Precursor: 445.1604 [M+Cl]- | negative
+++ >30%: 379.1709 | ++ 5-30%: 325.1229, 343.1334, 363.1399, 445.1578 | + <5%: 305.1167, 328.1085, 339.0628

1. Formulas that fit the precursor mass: C19H31N4O2PS (+1.1 ppm), C22H28F2O5 (+1.3 ppm), C18H30N6OS2 (-3.1 ppm), C22H32Cl2N2O (+4.5 ppm), C21H32ClN2O2P (+4.9 ppm); 55 CHNOPSFCl formulas within 5 ppm
2. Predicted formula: C22H28F2O5
3. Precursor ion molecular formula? C22H28ClF2O5-
4. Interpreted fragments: 379.1709 C21H25F2O4-, 363.1399 C20H21F2O4-
5. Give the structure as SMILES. CC1CC2C3CC(F)C4=CC(=O)C=CC4(C)C3(F)C(O)CC2(C)C1(O)C(=O)CO
6. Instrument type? Orbitrap ID-X
7. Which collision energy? NCE 30
